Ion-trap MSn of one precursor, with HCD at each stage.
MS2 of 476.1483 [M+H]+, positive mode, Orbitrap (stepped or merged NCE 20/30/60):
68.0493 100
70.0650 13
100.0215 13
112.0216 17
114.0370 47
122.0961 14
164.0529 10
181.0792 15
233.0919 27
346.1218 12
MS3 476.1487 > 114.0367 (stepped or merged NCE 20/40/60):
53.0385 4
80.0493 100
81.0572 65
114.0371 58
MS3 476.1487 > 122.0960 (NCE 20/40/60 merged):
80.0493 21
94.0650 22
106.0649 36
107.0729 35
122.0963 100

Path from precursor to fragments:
C22H26N3O7S+ -(C17H18N2O7)-> C5H8NS+
C22H26N3O7S+ -(C14H14N2O7S)-> C8H12N+
- What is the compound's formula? C22H25N3O7S
- Can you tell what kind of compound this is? Organoheterocyclic compounds > Lactams > Beta lactams
- Name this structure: Ertapenem
- SMILES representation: CC(O)C1C(=O)N2C(C(=O)O)=C(SC3CNC(C(=O)Nc4cccc(C(=O)O)c4)C3)C(C)C12
